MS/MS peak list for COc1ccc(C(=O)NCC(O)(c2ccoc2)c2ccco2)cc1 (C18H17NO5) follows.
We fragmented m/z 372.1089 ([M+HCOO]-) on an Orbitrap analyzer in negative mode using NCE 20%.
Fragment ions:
44.9976:87 258.0751:100 326.1012:26
